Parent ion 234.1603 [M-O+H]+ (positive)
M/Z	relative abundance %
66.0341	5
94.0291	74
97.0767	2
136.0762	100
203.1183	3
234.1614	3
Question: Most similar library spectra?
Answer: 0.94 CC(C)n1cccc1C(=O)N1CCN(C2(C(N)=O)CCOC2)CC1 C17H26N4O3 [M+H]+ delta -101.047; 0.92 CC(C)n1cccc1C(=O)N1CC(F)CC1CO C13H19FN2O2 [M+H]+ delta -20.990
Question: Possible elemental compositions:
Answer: C13H19N3O2 (+0.8 ppm), C10H20FN3O3 (-3.7 ppm), C11H24NO3P (-5.8 ppm), C12H24ClNO2 (-6.5 ppm); 5 CHNOPSFCl formulas within 10 ppm
Question: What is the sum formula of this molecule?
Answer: C13H19N3O2
Question: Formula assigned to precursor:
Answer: C13H20N3O+
Question: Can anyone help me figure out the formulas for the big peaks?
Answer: 136.0762 C8H10NO+; 94.0291 C5H4NO+; 66.0341 C4H4N+
Question: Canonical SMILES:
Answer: c1ccc(OC)cc1N1CCN(C(=O)NC)CC1
Question: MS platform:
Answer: Bruker timsTOF Pro 2
Question: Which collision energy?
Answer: 20/40/60 eV combined
Question: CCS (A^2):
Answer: 154.8
